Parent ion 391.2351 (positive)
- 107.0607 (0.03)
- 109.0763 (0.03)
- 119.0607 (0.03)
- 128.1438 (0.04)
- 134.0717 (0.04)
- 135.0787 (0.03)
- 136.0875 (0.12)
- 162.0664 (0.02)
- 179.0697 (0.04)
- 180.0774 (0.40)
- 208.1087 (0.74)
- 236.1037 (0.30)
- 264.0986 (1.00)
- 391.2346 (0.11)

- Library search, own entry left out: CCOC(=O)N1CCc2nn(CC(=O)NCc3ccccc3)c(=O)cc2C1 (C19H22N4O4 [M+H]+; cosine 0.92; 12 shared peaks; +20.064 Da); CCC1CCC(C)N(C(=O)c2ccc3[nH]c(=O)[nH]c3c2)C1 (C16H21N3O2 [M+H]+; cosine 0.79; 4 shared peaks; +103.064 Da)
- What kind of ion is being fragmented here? [M+H]+
- Which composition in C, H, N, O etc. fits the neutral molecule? C20H30N4O4
- MS2 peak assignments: 264.0986 C12H14N3O4+; 236.1037 C11H14N3O3+; 208.1087 C10H14N3O2+; 180.0774 C8H10N3O2+; 136.0875 C7H10N3+; 134.0717 C7H8N3+; 128.1438 C8H18N+; 109.0763 C6H9N2+
- From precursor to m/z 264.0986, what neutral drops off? C8H17N
- Structure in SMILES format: CCOC(=O)N1CCc2nn(CC(=O)NC3CCCCCCC3)c(=O)cc2C1
- Which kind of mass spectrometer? Bruker timsTOF Pro 2
- Energy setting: stepped 20/40/60 eV
- CCS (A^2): 207.7
